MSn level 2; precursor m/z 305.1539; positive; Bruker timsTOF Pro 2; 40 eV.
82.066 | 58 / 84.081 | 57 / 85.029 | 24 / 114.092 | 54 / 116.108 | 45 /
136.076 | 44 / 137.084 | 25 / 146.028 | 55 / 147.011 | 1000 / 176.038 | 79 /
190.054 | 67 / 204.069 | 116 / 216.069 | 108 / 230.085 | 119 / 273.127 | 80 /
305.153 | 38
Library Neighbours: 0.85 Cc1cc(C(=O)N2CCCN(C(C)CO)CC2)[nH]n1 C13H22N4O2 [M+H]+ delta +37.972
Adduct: [M+H]+
Formula: C13H24N2O4S
Name: 1-(1-methanesulfonylcyclopropanecarbonyl)-4-(2-methoxyethyl)-1,4-diazepane
Smiles: COCCN1CCCN(C(=O)C2(S(C)(=O)=O)CC2)CC1
